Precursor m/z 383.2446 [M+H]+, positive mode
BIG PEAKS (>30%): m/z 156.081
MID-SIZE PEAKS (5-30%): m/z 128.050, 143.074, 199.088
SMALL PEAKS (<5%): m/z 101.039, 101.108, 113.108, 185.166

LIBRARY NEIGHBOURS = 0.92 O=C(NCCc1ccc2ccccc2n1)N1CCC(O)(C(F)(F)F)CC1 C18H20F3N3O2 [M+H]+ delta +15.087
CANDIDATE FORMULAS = C22H30N4O2 (+1.2 ppm), C19H36F2O3S (+5.2 ppm), C20H29F3N4 (+7.6 ppm), C19H40ClO3P (-7.9 ppm), C18H26N10 (+8.2 ppm); 42 CHNOPSFCl formulas within 10 ppm
FORMULA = C22H30N4O2
FRAGMENTS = 199.088 C12H11N2O+, 156.081 C11H10N+, 143.074 C10H9N+, 128.050 C9H6N+
RDBE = 10
SMILES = CC1CN(C2CCOCC2)CCN1C(=O)NCCc1ccc2ccccc2n1
INSTRUMENT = Bruker timsTOF Pro 2
COLLISION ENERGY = 60 eV
CCS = 201.5
